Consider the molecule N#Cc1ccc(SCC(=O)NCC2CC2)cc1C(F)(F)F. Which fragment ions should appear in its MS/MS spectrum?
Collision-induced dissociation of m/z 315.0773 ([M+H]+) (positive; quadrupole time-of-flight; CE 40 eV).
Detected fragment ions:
MAJOR (over 30%) | 196.0031; 216.0099
MODERATE (5 to 30%) | 72.0810; 152.0313
MINOR (up to 5%) | 180.0259; 223.9968
